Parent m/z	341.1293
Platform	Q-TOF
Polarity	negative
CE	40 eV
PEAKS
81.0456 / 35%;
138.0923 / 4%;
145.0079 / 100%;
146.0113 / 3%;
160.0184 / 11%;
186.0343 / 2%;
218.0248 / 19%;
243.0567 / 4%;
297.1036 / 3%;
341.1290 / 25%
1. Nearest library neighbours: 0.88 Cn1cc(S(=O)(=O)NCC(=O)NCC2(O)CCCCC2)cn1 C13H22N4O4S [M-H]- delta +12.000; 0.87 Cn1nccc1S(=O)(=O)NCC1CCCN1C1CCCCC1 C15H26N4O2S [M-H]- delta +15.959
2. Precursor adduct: [M-H]-
3. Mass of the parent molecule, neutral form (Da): 342.1362
4. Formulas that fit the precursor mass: C14H22N4O4S (+1.2 ppm), C12H24FN2O6P (+2.9 ppm), C13H25F2N2O2PS (+6.8 ppm), C13H25Cl2FN4O (-6.9 ppm); 64 CHNOPSFCl formulas within 10 ppm
5. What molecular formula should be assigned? C14H22N4O4S
6. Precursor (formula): C14H21N4O4S-
7. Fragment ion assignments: 160.0184 C4H6N3O2S-; 145.0079 C4H5N2O2S-; 81.0456 C4H5N2-
8. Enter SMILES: c1c(S(=O)(=O)NCC(=O)N2CCOCC2CC2CC2)ncn1C
9. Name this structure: N-{2-[3-(cyclopropylmethyl)morpholin-4-yl]-2-oxoethyl}-1-methyl-1H-imidazole-4-sulfonamide
